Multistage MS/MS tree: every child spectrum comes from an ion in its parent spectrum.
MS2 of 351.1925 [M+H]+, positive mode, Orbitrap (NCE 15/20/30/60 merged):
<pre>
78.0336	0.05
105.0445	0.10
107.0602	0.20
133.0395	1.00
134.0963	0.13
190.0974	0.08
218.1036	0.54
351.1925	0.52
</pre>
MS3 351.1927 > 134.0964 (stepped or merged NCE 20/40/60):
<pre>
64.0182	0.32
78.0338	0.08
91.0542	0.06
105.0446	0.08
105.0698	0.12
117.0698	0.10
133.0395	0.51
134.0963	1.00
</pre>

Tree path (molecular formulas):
C19H23N6O+ -(C10H11N5O)-> C9H12N+
Top-ranked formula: C19H22N6O
Structure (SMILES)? CC(CNC(=O)c1cnc2c(c1)nnn2C)N1CCc2ccccc2C1
Compound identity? 3-methyl-N-[2-(1,2,3,4-tetrahydroisoquinolin-2-yl)propyl]-3H-[1,2,3]triazolo[4,5-b]pyridine-6-carboxamide
